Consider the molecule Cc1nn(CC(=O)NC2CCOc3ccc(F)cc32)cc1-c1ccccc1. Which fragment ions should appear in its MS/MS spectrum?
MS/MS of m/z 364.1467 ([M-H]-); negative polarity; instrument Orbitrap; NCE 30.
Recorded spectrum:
m/z 318.1436 intensiteit 100.0 "C20H17FN3-"
m/z 138.0356 intensiteit 43.5
m/z 111.0246 intensiteit 24.7
m/z 44.9977 intensiteit 11.9
m/z 364.1471 intensiteit 9.5 "C21H19FN3O2-"
m/z 336.1174 intensiteit 6.5 "C19H15FN3O2-"
